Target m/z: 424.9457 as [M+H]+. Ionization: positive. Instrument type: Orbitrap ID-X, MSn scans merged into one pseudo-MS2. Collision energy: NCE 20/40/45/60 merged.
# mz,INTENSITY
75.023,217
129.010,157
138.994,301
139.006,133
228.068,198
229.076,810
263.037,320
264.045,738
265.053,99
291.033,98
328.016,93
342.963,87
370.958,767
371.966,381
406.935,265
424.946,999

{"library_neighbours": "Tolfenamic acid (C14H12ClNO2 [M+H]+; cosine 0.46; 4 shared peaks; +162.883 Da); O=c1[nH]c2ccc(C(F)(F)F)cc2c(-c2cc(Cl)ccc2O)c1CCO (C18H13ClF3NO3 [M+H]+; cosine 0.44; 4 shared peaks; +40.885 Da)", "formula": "C17H11BrCl2N2O2", "precursor_ion": "C17H12BrCl2N2O2+", "fragments": "406.935 C17H10BrCl2N2O+, 371.966 C17H10BrClN2O+, 370.958 C17H9BrClN2O+, 291.033 C17H8ClN2O+, 265.053 C16H10ClN2+, 264.045 C16H9ClN2+, 263.037 C16H8ClN2+, 75.023 C6H3+", "smiles": "CC(=O)c1c(Nc2ccc(Cl)cc2)[nH]c2c(Br)ccc(Cl)c2c1=O"}
